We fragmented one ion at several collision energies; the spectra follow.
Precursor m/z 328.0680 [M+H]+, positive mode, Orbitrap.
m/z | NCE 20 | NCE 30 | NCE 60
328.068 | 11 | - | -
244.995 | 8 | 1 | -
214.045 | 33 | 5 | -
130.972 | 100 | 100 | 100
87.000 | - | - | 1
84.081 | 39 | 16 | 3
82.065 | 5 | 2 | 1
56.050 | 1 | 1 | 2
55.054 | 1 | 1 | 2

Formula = C14H15ClFN3OS
Smiles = Fc1cnc(OC2CCN(Cc3ccc(Cl)s3)CC2)nc1
Name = 2-({1-[(5-chlorothiophen-2-yl)methyl]piperidin-4-yl}oxy)-5-fluoropyrimidine
